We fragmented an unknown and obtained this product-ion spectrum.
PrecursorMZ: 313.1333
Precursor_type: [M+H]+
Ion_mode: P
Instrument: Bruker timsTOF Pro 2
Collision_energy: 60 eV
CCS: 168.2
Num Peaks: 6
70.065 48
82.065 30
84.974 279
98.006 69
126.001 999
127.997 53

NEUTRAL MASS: 312.1256
PRECURSOR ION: C13H21N4O3S+
FORMULA: C13H20N4O3S
SMILES: Cc1nscc1C(=O)N1CCOC(CN(C)CC(N)=O)C1
